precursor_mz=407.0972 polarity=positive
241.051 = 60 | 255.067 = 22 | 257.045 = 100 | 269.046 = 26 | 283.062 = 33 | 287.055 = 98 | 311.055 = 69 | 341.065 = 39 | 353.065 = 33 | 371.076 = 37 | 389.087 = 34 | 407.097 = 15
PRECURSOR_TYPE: [M+H]+
Neutral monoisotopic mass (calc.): 406.0900
Formula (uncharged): C19H18O10
Major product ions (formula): 311.055 C17H11O6+, 287.055 C15H11O6+, 257.045 C14H9O5+
What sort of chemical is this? Organoheterocyclic compounds > Benzopyrans
Biosynthetic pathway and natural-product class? Shikimates and Phenylpropanoids; Xanthones; Plant xanthones
What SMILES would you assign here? O=c1c2cc(O)ccc2oc2cc(O)c(C3OC(CO)C(O)C(O)C3O)c(O)c12
Compound: Neolancerin
Family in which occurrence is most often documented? Hypericaceae
Which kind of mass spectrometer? Orbitrap ID-X
Which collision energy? stepped or merged NCE 15/20/60
